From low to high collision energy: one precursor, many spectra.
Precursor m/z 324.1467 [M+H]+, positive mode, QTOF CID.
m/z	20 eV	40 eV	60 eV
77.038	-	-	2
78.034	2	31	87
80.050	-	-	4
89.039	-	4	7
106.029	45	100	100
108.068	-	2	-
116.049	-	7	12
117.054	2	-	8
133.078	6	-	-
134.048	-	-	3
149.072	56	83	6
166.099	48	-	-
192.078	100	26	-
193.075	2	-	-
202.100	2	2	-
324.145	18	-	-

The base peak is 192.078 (C9H10N3O2+) when the collision energy is low and 106.029 (C6H4NO+) when it is high.
Can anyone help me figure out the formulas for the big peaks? 192.078 C9H10N3O2+; 166.099 C8H12N3O+; 149.072 C8H9N2O+; 116.049 C8H6N+; 106.029 C6H4NO+; 78.034 C5H4N+. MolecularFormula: C17H17N5O2. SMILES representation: N#Cc1cccc(CNC(=O)NCCNC(=O)c2cccnc2)c1.
